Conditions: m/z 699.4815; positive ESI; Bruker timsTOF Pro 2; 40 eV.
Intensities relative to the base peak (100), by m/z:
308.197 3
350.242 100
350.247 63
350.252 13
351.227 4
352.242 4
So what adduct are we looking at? [2M+H]+. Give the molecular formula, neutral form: C19H31N3O3. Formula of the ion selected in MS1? C38H63N6O6+. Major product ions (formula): 308.197 C16H26N3O3+. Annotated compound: 2-[3,5-dimethyl-1-(propan-2-yl)-1H-pyrazol-4-yl]-1-{4-hydroxy-1-oxa-9-azaspiro[5.5]undecan-9-yl}ethan-1-one. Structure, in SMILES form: Cc1nn(C(C)C)c(C)c1CC(=O)N1CCC2(CC1)CC(O)CCO2.
